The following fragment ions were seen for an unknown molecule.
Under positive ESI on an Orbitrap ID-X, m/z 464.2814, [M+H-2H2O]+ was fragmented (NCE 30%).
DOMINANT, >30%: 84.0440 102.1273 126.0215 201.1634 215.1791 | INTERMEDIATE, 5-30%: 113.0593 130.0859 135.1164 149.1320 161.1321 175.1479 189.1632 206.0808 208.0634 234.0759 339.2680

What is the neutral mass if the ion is [M+H-2H2O]+? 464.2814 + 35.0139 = 499.2953 Da.
51 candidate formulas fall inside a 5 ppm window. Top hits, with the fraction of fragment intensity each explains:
C19H42FN7O5S +0.1 ppm, 90%
C20H46N5O5PS -0.9 ppm, 85%
C26H45NO6S -3.0 ppm, 100%
C20H43FN5O6P +3.5 ppm, 95%
C24H39F2N5O4 -3.5 ppm, 90%
Highest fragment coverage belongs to C26H45NO6S, which deviates by -3.0 ppm and has RDBE 5.
Annotated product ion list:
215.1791 C16H23+, loss of C10H19NO4S
208.0634 C7H14NO4S+, loss of C19H28
201.1634 C15H21+, loss of C11H21NO4S
175.1479 C13H19+, loss of C13H23NO4S
161.1321 C12H17+, loss of C14H25NO4S
126.0215 C2H8NO3S+, loss of C24H34O
113.0593 C6H9O2+, loss of C20H33NO2S
102.1273 C6H16N+, loss of C20H26O4S
84.0440 C4H6NO+, loss of C22H36O3S
Give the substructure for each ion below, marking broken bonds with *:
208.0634 *C(C)CCC(=O)NCCS(=O)(=O)O
126.0215 *NCCS(=O)(=O)O
With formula C26H45NO6S, the structure that explains the spectrum is CC(CCC(=O)NCCS(=O)(=O)O)C1CCC2C3C(O)CC4CC(O)CCC4(C)C3CCC12C.
Biosynthesis-based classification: Terpenoids; Steroids; Cholane steroids
Family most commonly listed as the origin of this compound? Hominidae
